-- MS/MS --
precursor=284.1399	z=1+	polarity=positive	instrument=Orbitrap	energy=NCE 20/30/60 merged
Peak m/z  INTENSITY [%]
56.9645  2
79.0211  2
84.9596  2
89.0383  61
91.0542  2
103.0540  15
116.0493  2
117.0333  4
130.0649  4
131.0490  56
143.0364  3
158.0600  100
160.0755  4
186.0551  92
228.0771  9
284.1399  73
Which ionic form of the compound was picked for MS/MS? [M+H]+. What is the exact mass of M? 283.1321. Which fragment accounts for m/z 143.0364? C9H5NO+. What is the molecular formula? C16H17N3O2. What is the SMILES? CC(C)Cc1noc(-c2cc3ccccc3c(=O)n2C)n1.
